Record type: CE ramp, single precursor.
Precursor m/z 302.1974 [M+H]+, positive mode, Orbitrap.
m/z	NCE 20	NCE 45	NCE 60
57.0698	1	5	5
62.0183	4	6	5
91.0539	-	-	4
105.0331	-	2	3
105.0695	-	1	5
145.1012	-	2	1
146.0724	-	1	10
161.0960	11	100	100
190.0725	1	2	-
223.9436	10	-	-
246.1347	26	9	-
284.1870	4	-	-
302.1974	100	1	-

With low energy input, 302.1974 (C16H24N5O+) is the prominent product ion; with high energy input, 161.0960 (C11H13O+) is.
Q: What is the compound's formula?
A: C16H23N5O
Q: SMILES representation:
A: C(C)CCn1nnc(NC(=O)c2ccc(C(C)(C)C)cc2)n1
